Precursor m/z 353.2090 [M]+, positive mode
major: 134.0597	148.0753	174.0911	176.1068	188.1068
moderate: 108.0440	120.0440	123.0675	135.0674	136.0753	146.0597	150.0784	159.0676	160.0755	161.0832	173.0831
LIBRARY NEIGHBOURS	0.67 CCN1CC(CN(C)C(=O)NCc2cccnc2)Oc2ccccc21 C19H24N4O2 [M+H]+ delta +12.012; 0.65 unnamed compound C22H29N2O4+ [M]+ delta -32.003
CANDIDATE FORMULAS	C18H31ClF3N (-0.5 ppm), C16H27F4N3O (+1.5 ppm), C21H27N3O2 (-2.2 ppm), C16H30F3N3S (-4.8 ppm); 16 CHNOPSFCl formulas within 5 ppm
FORMULA	C21H27N3O2
SMILES	C1CCc2cc(C(=O)NCC3CCN(c4ccccc4OC)C3)[nH]c2C1
INSTRUMENT	Orbitrap ID-X
COLLISION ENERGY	NCE 60
